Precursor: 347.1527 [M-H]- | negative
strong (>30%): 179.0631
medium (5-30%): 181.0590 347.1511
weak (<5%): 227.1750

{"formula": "C19H25ClN2O2", "precursor_ion": "C19H24ClN2O2-", "smiles": "CC1CC(C(=O)NCC2CCN(C)C(=O)C2)(c2cccc(Cl)c2)C1", "instrument": "Bruker timsTOF Pro 2", "collision_energy": "20/40 eV combined", "ccs": "186.9"}
